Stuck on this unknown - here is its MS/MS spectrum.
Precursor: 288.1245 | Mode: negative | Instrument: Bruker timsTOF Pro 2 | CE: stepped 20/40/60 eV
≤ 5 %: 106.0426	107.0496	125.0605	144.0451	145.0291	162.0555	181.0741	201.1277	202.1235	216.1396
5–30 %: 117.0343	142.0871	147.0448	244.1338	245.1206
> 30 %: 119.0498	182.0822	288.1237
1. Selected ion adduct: [M-H]-
2. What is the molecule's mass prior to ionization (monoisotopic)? 289.1314
3. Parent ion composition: C16H18NO4-
4. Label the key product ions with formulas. 244.1338 C15H18NO2-, 182.0822 C9H12NO3-, 147.0448 C9H7O2-, 142.0871 C7H12NO2-, 119.0498 C8H7O-
5. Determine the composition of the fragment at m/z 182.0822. C9H12NO3-
6. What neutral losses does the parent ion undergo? CO2 (carbon dioxide) to 244.1338
7. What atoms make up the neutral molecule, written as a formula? C16H19NO4
8. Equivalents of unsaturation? 8
9. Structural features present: carboxylic acid; amide; benzene ring
10. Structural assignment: O=C(NC1(C(=O)O)CCCCC1)C1Cc2ccccc2O1
